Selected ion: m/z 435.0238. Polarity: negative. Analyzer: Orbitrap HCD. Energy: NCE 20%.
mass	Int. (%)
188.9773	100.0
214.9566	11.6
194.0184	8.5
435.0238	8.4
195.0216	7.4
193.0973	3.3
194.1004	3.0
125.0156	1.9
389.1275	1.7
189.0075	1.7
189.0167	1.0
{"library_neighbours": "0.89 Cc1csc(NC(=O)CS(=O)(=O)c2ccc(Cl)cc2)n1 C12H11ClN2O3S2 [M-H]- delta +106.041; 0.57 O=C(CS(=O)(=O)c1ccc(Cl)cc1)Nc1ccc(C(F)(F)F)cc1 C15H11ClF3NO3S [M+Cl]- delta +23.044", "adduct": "[M-H]-", "formula": "C19H17ClN2O4S2", "smiles": "CCOc1ccc(-c2csc(NC(=O)CS(=O)(=O)c3ccc(Cl)cc3)n2)cc1"}
